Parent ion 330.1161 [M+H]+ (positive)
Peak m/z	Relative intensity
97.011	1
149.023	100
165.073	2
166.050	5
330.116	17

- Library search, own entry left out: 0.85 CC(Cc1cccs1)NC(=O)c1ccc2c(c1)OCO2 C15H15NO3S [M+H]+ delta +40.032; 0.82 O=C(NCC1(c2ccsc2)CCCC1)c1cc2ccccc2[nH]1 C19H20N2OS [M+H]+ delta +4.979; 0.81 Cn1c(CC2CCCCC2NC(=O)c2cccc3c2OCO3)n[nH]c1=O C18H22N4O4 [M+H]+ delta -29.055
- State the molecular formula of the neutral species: C18H19NO3S
- Precursor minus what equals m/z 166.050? C10H12S
- Tentative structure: O=C(NCC1(c2ccsc2)CCCC1)c1ccc2c(c1)OCO2
- MS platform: Orbitrap ID-X
- Which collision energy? NCE 20%
